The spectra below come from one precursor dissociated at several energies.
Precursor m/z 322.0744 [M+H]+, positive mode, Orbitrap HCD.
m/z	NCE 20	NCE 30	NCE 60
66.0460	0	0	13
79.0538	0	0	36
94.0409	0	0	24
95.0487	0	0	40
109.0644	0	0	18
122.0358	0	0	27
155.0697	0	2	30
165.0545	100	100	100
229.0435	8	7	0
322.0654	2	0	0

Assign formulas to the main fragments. 165.0545 C9H9O3+; 122.0358 C7H6O2+; 109.0644 C7H9O+; 95.0487 C6H7O+; 94.0409 C6H6O+; 79.0538 C6H7+. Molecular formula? C15H15NO5S. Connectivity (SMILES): c1csc(C(=O)OC)c1NC(=O)c1ccc(OC)c(OC)c1.
